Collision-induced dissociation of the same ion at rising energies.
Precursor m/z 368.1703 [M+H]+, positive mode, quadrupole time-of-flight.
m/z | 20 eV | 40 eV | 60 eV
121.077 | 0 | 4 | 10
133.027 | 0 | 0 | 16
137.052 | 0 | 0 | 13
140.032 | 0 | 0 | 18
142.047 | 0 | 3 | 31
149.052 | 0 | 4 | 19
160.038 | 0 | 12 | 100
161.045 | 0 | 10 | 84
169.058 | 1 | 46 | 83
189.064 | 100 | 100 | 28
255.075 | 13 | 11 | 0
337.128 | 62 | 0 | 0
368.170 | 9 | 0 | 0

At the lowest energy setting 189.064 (C8H8F3N2+) is the base peak; at the highest, 160.038 (C7H5F3N+) is.
formula: C17H20F3N5O
smiles: c1(C(F)(F)F)cccnc1CNCC1CC(=O)N(C)C1c1cnn(C)c1
